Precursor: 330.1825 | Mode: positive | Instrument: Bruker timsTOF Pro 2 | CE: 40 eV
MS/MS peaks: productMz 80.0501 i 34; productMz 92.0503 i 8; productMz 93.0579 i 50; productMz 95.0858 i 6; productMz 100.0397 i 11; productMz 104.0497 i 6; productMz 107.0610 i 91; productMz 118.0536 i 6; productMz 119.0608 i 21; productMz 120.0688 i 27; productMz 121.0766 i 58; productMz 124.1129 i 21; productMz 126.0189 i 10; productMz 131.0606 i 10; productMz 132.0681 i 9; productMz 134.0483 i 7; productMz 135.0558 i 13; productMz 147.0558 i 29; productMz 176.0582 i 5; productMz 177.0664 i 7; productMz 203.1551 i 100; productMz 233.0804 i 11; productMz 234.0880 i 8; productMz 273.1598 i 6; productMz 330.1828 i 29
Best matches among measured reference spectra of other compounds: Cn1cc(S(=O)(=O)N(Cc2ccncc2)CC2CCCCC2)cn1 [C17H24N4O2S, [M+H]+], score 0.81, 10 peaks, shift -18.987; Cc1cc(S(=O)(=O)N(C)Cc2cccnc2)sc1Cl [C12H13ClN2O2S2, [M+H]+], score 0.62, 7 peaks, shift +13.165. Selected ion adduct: [M+H]+. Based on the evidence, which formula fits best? C18H23N3O3. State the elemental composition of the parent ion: C18H24N3O3+. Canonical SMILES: COc1cc(C(=O)N(Cc2ccncc2)CC2CCCCC2)on1. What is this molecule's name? N-(cyclohexylmethyl)-3-methoxy-N-[(pyridin-4-yl)methyl]-1,2-oxazole-5-carboxamide.
